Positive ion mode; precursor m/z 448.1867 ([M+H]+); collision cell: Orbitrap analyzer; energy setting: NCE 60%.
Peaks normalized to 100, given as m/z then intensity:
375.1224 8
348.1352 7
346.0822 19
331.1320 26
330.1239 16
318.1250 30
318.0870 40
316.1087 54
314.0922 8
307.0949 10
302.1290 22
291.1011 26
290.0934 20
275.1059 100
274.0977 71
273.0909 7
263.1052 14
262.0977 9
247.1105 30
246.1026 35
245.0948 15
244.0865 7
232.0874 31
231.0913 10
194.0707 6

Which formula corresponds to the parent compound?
C25H25N3O5
Tentative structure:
CCC1(O)C(=O)OCc2c1cc1n(c2=O)Cc2c-1nc1ccccc1c2C=NOC(C)(C)C
Compound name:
Gimatecan
